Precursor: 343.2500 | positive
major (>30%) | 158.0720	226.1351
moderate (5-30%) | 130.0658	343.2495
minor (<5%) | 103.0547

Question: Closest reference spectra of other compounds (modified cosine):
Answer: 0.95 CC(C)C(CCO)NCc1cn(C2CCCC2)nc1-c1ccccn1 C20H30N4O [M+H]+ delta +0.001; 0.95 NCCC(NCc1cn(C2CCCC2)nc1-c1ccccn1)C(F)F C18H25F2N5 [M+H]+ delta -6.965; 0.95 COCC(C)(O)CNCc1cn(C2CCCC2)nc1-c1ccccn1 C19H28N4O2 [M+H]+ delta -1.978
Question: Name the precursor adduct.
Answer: [M+H]+
Question: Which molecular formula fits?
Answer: C20H30N4O
Question: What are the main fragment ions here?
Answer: 226.1351 C14H16N3+; 158.0720 C9H8N3+; 130.0658 C9H8N+
Question: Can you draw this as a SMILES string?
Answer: CC(C)C(C)(O)CNCc1cn(C2CCCC2)nc1-c1ccccn1
Question: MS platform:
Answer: Bruker timsTOF Pro 2
Question: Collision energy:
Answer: 20/40/60 eV combined
Question: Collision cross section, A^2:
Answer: 188.4
